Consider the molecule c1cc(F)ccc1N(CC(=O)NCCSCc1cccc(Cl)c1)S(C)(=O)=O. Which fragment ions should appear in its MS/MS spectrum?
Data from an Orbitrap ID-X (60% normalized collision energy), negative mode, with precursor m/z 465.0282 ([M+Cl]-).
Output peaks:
{"MZ": [156.987, 78.985, 63.962],
 "intensity": [100, 96, 71]}
